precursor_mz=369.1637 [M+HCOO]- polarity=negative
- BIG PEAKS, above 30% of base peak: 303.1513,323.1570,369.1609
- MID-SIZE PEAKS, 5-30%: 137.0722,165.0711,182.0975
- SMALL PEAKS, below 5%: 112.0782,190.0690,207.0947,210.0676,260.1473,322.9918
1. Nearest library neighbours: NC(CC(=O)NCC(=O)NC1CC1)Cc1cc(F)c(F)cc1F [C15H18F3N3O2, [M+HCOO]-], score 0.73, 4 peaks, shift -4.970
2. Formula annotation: C17H22F2N2O2
3. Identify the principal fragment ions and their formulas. 323.1570 C17H21F2N2O2-; 303.1513 C17H20FN2O2-; 137.0722 C7H9N2O-
4. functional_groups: alcohol; urea; benzene ring; aryl fluoride
5. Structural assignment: Fc1ccc(C(CCC)NC(=O)NC2C=CC(CO)C2)c(F)c1
6. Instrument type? Bruker timsTOF Pro 2
7. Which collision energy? 20 eV
8. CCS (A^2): 186.8
